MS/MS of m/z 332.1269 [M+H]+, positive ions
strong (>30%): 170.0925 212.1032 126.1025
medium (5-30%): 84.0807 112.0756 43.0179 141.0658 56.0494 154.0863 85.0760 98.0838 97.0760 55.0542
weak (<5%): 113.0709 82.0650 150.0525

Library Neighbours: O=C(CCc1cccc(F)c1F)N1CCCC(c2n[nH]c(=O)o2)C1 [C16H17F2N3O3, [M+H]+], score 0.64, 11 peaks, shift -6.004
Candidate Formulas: C14H14FN7O2 (+1.0 ppm), C13H21N3O5S (-1.7 ppm), C8H20Cl2FN9 (-2.0 ppm), C13H18F5NO3 (-3.2 ppm), C12H19FN5O3P (-4.0 ppm); 30 CHNOPSFCl formulas within 5 ppm
Formula: C13H21N3O5S
Diagnostic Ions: 84.0807 = tetrahydropyridinium (piperidine type)
Groups: amide; sulfone; piperidine
Smiles: CC(C)(C)S(=O)(=O)CC(=O)N1CCCC(c2n[nH]c(=O)o2)C1
Instrument: Orbitrap ID-X, MSn scans merged into one pseudo-MS2
Collision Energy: NCE 15/20/40/60 merged
